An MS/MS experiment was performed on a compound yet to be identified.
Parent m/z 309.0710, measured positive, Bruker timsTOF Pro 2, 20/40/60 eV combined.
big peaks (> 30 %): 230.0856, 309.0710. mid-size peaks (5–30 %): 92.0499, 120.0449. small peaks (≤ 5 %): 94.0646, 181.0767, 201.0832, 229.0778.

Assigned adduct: [M+H]+. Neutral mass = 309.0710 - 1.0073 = 308.0637 Da.
At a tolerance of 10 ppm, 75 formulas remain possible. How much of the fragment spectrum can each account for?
C11H14F2N2O4S -1.7 ppm, 100%
C14H13FN2O3S +2.1 ppm, 100%
C10H12F3N4O2P -4.1 ppm, 100%
C9H14ClFN6OS +4.8 ppm, 97%
C14H16N2O2S2 -5.2 ppm, 100%
C14H13FN2O3S and C14H16N2O2S2 tie on the fragments. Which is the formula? C14H13FN2O3S (+2.1 ppm, RDBE 9).
Peak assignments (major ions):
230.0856 C13H11FN2O+, loss of CH3O2S
229.0778 C13H10FN2O+, loss of CH4O2S
120.0449 C7H6NO+, loss of C7H8FNO2S
92.0499 C6H6N+, loss of C8H8FNO3S
Annotation: Cc1ncccc1C(=O)Nc1ccc(S(C)(=O)=O)c(F)c1, C14H13FN2O3S
